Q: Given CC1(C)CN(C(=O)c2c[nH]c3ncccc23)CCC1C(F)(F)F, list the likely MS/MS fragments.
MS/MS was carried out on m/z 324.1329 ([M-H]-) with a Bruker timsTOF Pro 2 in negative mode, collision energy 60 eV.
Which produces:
strong (>30%): 143.025 [C8H3N2O-] 116.038 [C7H4N2-]
medium (5-30%): 324.135 [C16H17F3N3O-] 304.128 [C16H16F2N3O-] 172.053 [C9H6N3O-] 145.040 [C8H5N2O-] 144.033 [C8H4N2O-] 115.030 [C7H3N2-]
weak (<5%): 186.065 [C10H8N3O-] 142.041 [C8H4N3-]
CCS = 172.3
